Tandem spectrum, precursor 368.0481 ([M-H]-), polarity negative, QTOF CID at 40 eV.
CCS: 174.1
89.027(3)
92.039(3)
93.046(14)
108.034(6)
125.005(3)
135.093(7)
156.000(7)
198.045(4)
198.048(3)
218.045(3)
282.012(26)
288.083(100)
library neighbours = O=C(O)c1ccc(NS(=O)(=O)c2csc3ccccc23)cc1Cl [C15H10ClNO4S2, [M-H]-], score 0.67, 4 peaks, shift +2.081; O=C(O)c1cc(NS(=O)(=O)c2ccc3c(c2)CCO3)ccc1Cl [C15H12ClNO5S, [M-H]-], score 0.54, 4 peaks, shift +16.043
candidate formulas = C15H16ClN3O4S (+1.0 ppm), C17H17Cl2NO4 (+5.2 ppm), C11H22Cl2FNO5S (-7.0 ppm); 152 CHNOPSFCl formulas within 10 ppm
formula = C15H16ClN3O4S
name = 2-chloro-5-{5-methyl-5H,6H,7H,8H-imidazo[1,2-a]pyridine-2-sulfonamido}benzoic acid
smiles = CC1CCCc2nc(S(=O)(=O)Nc3ccc(Cl)c(C(=O)O)c3)cn21
